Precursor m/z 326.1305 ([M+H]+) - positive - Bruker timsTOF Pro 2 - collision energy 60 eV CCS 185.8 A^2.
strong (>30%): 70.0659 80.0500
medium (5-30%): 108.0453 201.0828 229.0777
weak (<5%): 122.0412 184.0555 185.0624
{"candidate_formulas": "C18H16FN3O2 (+1.7 ppm), C7H19ClF3N7O2 (-2.7 ppm), C11H21F2N5S2 (+7.9 ppm), C16H15F4N3 (+9.3 ppm); 44 CHNOPSFCl formulas within 10 ppm", "formula": "C18H16FN3O2", "fragments": "229.0777 C13H10FN2O+; 201.0828 C12H10FN2+; 184.0555 C12H7FN+; 80.0500 C5H6N+; 70.0659 C4H8N+", "groups": "amide; secondary amine; benzene ring; pyrrolidine; aryl fluoride", "smiles": "c1(-c2ccc(F)cc2)nc2ccc(NC(=O)C3CCCN3)cc2o1"}
